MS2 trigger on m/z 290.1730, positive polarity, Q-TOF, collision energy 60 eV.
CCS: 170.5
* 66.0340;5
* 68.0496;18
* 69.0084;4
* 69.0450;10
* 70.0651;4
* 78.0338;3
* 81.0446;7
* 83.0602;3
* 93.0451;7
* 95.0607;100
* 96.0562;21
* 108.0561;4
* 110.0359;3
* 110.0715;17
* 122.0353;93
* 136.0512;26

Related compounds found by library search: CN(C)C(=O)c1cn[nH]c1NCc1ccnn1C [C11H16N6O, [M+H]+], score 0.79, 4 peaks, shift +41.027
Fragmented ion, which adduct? [M+H]+
Composition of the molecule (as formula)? C13H19N7O
Structure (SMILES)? CN1CCn2nc(NC(=O)NCCc3cn[nH]c3)cc2C1
